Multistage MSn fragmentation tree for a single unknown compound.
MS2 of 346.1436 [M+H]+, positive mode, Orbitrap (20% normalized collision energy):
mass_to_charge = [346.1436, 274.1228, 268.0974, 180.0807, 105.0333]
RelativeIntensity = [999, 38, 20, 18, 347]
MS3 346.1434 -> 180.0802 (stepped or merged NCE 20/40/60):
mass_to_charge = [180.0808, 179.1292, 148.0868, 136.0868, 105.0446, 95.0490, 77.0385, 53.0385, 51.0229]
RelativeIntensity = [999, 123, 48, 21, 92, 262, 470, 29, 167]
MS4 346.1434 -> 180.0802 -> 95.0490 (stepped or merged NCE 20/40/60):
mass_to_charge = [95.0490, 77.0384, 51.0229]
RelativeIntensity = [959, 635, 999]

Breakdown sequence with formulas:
C22H20NO3+ -(C9H10O3)-> C13H10N+
Q: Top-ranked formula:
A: C22H19NO3
Q: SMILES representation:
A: c1ccc(N(C(=O)c2ccccc2)c2ccc(C(=O)OCC)cc2)cc1
Q: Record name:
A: ethyl 4-(benzoylanilino)benzoate
